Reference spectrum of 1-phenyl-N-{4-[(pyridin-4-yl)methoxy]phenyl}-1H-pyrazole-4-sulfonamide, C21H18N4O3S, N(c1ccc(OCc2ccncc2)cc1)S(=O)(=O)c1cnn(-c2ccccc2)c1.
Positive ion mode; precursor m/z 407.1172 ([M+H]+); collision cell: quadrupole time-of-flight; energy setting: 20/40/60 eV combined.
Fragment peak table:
+++, 30-100%: m/z 93.0583, 407.1188
++, 5-30%: m/z 92.0504, 199.0875, 200.0949
+, 0-5%: m/z 108.0453, 207.0231, 315.0679
Collision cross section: 188.8
